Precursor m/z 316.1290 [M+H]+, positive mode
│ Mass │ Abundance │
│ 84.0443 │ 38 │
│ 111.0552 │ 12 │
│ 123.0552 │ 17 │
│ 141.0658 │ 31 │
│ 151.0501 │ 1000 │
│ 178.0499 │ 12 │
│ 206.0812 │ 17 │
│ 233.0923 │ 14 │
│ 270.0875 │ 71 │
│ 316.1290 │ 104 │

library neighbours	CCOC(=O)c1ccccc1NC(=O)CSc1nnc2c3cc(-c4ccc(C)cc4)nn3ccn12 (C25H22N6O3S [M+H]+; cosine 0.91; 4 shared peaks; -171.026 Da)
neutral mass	315.1219
formula	C16H17N3O4
smiles	CCOC(=O)c1ccccc1NC(=O)Cn1cnc(C)cc1=O
instrument	Orbitrap ID-X
collision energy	NCE 20%
